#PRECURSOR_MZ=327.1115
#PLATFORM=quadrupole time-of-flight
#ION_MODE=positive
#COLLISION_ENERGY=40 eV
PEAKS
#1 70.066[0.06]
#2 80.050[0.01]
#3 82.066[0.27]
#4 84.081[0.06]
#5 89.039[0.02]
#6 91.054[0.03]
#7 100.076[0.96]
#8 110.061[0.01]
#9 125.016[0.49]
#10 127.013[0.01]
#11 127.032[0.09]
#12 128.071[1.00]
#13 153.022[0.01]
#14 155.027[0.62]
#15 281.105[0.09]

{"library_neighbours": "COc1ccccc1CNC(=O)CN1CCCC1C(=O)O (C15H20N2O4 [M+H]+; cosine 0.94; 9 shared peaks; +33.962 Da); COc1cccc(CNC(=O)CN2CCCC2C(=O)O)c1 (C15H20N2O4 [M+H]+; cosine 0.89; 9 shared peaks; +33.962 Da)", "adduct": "[M+H]+", "formula": "C15H19ClN2O4", "fragments": "281.105 C14H18ClN2O2+; 155.027 C8H8ClO+; 128.071 C6H10NO2+; 127.032 C7H8Cl+; 125.016 C7H6Cl+; 100.076 C5H10NO+; 82.066 C5H8N+; 70.066 C4H8N+", "diagnostic_ions": "125.016 = chlorobenzyl; 91.054 = benzyl/tropylium; 70.066 = pyrrolinium (proline/pyrrolidine immonium)", "groups": "carboxylic acid; amide; methoxy; tertiary amine; benzene ring; pyrrolidine; aryl chloride", "smiles": "c1(OC)ccc(Cl)cc1CNC(=O)CN1CCCC1C(=O)O", "name": "1-({[(5-chloro-2-methoxyphenyl)methyl]carbamoyl}methyl)pyrrolidine-2-carboxylic acid"}
